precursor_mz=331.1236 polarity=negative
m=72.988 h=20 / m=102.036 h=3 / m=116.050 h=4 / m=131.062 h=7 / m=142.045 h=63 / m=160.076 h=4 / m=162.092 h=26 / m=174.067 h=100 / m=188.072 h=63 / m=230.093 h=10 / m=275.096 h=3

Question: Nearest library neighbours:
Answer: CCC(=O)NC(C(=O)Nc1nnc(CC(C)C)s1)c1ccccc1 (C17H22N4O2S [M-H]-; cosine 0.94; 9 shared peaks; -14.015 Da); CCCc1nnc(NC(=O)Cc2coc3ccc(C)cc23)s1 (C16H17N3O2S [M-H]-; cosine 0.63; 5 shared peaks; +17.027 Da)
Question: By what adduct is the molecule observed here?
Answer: [M-H]-
Question: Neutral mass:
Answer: 332.1307
Question: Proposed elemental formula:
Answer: C16H20N4O2S
Question: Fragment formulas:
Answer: 188.072 C11H10NO2-, 162.092 C10H12NO-, 160.076 C10H10NO-, 142.045 C5H8N3S-, 131.062 C8H7N2-
Question: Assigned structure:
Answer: CCC(=O)NC(C(=O)Nc1nnc(C(C)C)s1)c1ccccc1
Question: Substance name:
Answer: N-[phenyl({[5-(propan-2-yl)-1,3,4-thiadiazol-2-yl]carbamoyl})methyl]propanamide
Question: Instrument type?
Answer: Bruker timsTOF Pro 2
Question: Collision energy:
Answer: 40 eV
Question: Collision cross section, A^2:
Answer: 188.5
